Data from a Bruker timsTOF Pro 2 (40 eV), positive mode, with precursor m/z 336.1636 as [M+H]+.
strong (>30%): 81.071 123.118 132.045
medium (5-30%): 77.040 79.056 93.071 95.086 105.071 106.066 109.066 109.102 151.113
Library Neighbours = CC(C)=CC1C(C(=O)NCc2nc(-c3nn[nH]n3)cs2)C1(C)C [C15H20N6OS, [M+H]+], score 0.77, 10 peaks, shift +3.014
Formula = C18H25NO3S
Fragments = 151.113 C10H15O+, 132.045 C8H6NO+, 123.118 C9H15+, 109.102 C8H13+, 109.066 C7H9O+, 95.086 C7H11+, 81.071 C6H9+, 79.056 C6H7+
Diagnostic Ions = 77.040 = phenyl
Groups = amide, sulfone, benzene ring
Smiles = CC(C)=CC1C(C(=O)Nc2ccccc2CS(C)(=O)=O)C1(C)C
Name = N-[2-(methanesulfonylmethyl)phenyl]-2,2-dimethyl-3-(2-methylprop-1-en-1-yl)cyclopropane-1-carboxamide
